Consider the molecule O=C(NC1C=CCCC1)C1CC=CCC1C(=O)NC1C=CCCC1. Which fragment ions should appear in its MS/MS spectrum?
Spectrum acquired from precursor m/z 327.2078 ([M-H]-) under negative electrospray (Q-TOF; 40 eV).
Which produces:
{"ms2": [[107.050,6],[120.046,7],[122.059,5],[124.077,32],[146.059,4],[149.048,100],[150.056,13],[150.094,5],[176.108,8],[202.123,2],[204.137,4],[230.119,50]]}
Ion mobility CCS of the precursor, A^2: 184.1
